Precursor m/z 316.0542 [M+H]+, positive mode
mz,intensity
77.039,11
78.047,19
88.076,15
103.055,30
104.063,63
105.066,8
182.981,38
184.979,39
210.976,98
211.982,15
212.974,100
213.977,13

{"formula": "C13H18BrNO3", "fragments": "210.976 C9H8BrO+; 182.981 C8H8Br+; 104.063 C8H8+; 103.055 C8H7+; 88.076 C4H10NO+", "smiles": "Cc1cc(C(=O)NC(C)(CO)CO)c(C)cc1Br", "instrument": "Bruker timsTOF Pro 2", "collision_energy": "20/40/60 eV combined", "ccs": "166.0"}
